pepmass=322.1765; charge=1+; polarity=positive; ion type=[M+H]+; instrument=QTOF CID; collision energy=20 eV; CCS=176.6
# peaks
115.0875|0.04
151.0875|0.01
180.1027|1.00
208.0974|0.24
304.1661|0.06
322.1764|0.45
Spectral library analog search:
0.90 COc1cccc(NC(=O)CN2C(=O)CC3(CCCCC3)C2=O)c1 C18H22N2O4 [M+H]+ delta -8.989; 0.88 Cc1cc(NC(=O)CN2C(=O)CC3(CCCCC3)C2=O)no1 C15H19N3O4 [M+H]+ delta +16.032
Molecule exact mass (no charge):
321.1689
Assigned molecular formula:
C16H23N3O4
Losses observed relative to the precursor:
H2O (water) to 304.1661
Key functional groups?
amide, lactam, imide
Annotation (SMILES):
CC(C(=O)NC1CCCNC1=O)N1C(=O)C2CCCCC2C1=O
